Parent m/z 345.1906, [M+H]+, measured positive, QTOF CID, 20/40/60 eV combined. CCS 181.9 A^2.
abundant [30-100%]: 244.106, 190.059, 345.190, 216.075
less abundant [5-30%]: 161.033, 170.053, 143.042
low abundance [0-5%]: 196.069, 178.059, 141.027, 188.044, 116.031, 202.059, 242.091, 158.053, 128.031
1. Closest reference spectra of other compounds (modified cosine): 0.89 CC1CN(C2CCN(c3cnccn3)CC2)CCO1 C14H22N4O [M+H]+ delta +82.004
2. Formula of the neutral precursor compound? C16H23F3N4O
3. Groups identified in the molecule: secondary amine, piperidine, pyrimidine, trifluoromethyl
4. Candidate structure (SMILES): c1(C(F)(F)F)cc(C)nc(N2CCC(NC3CCOCC3)CC2)n1
